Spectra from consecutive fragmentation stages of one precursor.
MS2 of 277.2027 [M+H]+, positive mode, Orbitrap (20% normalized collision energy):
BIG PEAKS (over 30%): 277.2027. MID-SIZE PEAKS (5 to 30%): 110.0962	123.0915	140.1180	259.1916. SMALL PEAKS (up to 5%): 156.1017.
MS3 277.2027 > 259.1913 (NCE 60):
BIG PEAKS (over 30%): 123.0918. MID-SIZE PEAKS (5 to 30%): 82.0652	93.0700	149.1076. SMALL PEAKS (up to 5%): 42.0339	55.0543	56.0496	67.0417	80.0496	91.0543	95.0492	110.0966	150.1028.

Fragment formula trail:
C15H25N4O+ -(H2O)-> C15H23N4+
formula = C15H24N4O
smiles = Cc1cc(CCNC(=O)C23CCCC2NCC3)nn1C
name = rac-(3aR,6aS)-N-[2-(1,5-dimethyl-1H-pyrazol-3-yl)ethyl]-octahydrocyclopenta[b]pyrrole-3a-carboxamide
